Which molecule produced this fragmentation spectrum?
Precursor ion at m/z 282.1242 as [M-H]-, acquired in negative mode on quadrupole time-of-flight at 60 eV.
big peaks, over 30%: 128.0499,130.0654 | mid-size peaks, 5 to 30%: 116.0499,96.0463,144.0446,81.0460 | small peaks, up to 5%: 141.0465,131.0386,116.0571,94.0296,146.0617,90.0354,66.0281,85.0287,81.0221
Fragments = 130.0654 C9H8N-; 128.0499 C9H6N-; 116.0499 C8H6N-; 96.0463 C5H6NO-; 81.0460 C4H5N2-
Formula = C16H17N3O2
Smiles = Cc1noc(C)c1CNC(=O)Cc1c[nH]c2ccccc12
Name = N-[(3,5-dimethyl-1,2-oxazol-4-yl)methyl]-2-(1H-indol-3-yl)acetamide
